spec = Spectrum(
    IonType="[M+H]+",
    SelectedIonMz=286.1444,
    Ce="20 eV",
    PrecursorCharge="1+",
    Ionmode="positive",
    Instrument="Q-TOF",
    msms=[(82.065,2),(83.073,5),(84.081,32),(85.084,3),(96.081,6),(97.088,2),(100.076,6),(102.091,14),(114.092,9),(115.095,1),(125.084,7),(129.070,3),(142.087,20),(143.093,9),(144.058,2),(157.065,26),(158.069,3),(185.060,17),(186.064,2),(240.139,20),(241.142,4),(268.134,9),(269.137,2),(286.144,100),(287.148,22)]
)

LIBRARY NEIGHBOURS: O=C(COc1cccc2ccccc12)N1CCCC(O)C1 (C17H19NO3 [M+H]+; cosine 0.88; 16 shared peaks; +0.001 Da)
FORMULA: C17H19NO3
PRECURSOR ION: C17H20NO3+
FRAGMENTS: 240.139 C16H18NO+; 157.065 C11H9O+; 84.081 C5H10N+
RDBE: 9
SMILES: O=C(COc1ccc2ccccc2c1)N1CCCC(O)C1
NAME: 1-(3-hydroxypiperidin-1-yl)-2-(naphthalen-2-yloxy)ethan-1-one
